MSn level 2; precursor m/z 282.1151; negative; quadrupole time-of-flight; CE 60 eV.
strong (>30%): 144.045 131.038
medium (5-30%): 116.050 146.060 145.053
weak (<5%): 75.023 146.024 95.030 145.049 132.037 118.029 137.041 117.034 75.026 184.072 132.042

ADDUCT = [M-H]-
NEUTRAL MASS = 283.1220
PRECURSOR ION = C14H17FNO4-
FRAGMENTS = 146.060 C9H8NO-; 145.053 C9H7NO-; 144.045 C9H6NO-; 95.030 C6H4F-; 75.023 C6H3-
FORMULA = C14H18FNO4
RDBE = 6
GROUPS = carboxylic acid, amide, methoxy, benzene ring, aryl fluoride
SMILES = COC(C)(C(=O)NC(C)CC(=O)O)c1ccccc1F
